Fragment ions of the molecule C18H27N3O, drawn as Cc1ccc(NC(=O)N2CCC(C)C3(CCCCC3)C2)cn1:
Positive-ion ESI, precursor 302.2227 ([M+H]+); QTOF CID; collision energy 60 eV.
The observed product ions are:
|m/z (Th)|RA|assignment|
|---|---|---|
|80.049|0.07|C5H6N+|
|91.029|0.02|C5H3N2+|
|92.049|0.05|C6H6N+|
|107.060|0.05|C6H7N2+|
|119.024|0.08|C6H3N2O+|
|134.047|0.02|C7H6N2O+|
|135.056|1.00|C7H7N2O+|
